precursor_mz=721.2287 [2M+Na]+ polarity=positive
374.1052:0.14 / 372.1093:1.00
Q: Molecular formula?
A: C17H20ClN3O3
Q: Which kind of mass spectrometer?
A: Bruker timsTOF Pro 2
Q: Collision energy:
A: 20 eV
Q: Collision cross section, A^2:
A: 257.8
